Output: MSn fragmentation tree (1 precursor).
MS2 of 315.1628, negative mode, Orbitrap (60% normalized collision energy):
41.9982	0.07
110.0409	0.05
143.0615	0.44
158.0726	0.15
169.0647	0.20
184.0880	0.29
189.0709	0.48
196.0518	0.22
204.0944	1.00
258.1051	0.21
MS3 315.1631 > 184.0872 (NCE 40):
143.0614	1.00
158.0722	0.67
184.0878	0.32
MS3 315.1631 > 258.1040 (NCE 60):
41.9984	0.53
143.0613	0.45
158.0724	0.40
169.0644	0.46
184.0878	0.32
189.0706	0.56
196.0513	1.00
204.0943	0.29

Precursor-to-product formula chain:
C17H20FN4O- -(C6H10FNO)-> C11H10N3-
ADDUCT: [M-H]-
FORMULA: C17H21FN4O
SMILES: Cc1cc(C)n(-c2ccc(NC(=O)C3CCN(C)C3)cc2F)n1
